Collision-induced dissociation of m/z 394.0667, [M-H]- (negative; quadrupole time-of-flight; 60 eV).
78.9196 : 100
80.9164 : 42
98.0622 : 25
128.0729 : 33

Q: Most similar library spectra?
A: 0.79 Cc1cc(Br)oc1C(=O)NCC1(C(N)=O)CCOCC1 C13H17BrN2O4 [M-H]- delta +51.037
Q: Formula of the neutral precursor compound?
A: C18H22BrNO4
Q: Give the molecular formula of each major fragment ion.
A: 128.0729 C6H10NO2-; 98.0622 C5H8NO-; 78.9196 Br-
Q: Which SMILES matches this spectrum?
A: O=C(O)C1(C(=O)NC2CCCCc3cc(Br)ccc32)CCOCC1
